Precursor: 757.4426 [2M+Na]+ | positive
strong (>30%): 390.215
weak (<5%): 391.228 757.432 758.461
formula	C22H29N3O2
instrument	Bruker timsTOF Pro 2
collision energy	20 eV
ccs	277.2
